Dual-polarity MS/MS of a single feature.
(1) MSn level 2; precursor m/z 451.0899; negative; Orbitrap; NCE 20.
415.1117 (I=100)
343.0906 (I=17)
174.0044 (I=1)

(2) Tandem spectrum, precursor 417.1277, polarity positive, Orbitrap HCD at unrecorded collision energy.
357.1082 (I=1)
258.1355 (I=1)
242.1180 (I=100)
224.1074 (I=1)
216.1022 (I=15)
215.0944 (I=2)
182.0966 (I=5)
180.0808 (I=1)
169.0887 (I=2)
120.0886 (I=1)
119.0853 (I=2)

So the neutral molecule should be 416.1205 from 451.0899 as [M+Cl]-; 416.1204 from 417.1277 as [M+H]+.
{"formula": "C21H21FN2O4S", "fragments": "from the [M+H]+ precursor, 242.1180 C15H16NO2+; 216.1022 C13H14NO2+; 182.0966 C13H12N+", "class": "Indoles and derivatives / Carbazoles", "smiles": "O=C(O)CCn1c2c(c3ccccc31)CC(NS(=O)(=O)c1ccc(F)cc1)CC2", "name": "Ramatroban"}
